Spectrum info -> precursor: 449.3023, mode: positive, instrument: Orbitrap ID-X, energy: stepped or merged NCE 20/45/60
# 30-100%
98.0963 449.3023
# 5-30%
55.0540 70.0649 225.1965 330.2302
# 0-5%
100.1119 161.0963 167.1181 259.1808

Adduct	[M+H]+
Neutral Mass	448.2951
Precursor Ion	C26H37N6O+
Fragments	330.2302 C18H28N5O+; 98.0963 C6H12N+; 70.0649 C4H8N+; 55.0540 C4H7+
Formula	C26H36N6O
Rdbe	12
Groups	amide, secondary amine, tertiary amine, benzene ring, pyridine, piperidine, piperazine
Smiles	CN1CCC(N2CCN(C(=O)c3ccnc(N4CCNC(c5ccccc5)C4)c3)CC2)CC1
Name	1-{4-[4-(1-METHYLPIPERIDIN-4-YL)PIPERAZINE-1-CARBONYL]PYRIDIN-2-YL}-3-PHENYLPIPERAZINE
